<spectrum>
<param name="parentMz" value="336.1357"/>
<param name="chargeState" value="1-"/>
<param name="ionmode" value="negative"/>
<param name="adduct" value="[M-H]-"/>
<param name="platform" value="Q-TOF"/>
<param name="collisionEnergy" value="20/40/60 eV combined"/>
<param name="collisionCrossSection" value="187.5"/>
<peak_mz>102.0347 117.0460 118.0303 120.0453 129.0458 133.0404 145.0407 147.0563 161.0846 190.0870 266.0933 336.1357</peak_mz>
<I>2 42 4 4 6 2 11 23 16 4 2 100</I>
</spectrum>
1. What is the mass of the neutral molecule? 337.1426
2. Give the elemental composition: C19H19N3O3
3. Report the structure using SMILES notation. CCCC(=O)Nc1ccc(C(=O)N2CC(=O)Nc3ccccc32)cc1
4. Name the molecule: N-[4-(3-oxo-1,2,3,4-tetrahydroquinoxaline-1-carbonyl)phenyl]butanamide
